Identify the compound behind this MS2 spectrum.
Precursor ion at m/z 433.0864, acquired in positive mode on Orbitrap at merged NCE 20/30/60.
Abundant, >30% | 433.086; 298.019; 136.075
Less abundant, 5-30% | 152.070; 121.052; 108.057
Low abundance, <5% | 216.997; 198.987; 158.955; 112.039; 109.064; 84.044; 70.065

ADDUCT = [M+H]+
FORMULA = C19H21BrN4O3
GROUPS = amide; lactam; methoxy; benzene ring; pyrazole; aryl bromide
SMILES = C(=O)(C1CC(=O)N(c2ccc(OC)cc2)C1)N1CC(Cn2cc(Br)cn2)C1
